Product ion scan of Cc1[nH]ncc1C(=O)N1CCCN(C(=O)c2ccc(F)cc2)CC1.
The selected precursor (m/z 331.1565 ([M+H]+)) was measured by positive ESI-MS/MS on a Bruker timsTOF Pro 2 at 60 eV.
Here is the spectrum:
strong (>30%): 109.0402 123.0246 [C7H4FO+]
medium (5-30%): 95.0296 [C6H4F+] 82.0286 [C4H4NO+]
weak (<5%): 75.0230 [C6H3+]
